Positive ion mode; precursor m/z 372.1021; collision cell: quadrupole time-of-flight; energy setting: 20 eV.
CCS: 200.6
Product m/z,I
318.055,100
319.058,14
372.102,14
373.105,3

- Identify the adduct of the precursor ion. [M+H]+
- Candidate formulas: C13H20F3N3O2S2 (-0.2 ppm), C18H17N3O4S (+2.3 ppm), C16H19FNO6P (+3.8 ppm); 122 CHNOPSFCl formulas within 10 ppm
- Elemental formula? C18H17N3O4S
- Identify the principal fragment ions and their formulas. 318.055 C14H12N3O4S+
- Give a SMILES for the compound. CS(=O)(=O)c1ccc(-c2noc(-c3ccnc(OC4CCC4)c3)n2)cc1
